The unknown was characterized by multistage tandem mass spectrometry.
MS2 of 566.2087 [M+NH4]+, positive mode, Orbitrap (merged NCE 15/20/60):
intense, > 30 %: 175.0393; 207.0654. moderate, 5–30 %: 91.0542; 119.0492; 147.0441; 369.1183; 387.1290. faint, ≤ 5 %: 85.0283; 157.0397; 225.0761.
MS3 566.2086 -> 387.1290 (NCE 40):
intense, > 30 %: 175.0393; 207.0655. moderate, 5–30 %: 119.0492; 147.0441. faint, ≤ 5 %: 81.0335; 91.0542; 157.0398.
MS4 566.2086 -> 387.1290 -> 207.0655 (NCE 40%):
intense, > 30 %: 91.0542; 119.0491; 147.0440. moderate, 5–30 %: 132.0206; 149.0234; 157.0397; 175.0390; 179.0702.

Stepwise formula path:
C23H36NO15+ -(C6H13NO5)-> C17H23O10+ -(C6H12O6)-> C11H11O4+
Q: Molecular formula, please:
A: C23H32O15
Q: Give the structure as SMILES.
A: COc1cc(C=CC(=O)OCC2OC(OC3(CO)OC(CO)C(O)C3O)C(O)C(O)C2O)cc(OC)c1O
Q: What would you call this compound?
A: Sibiricose A1
Q: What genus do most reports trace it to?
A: Polygala
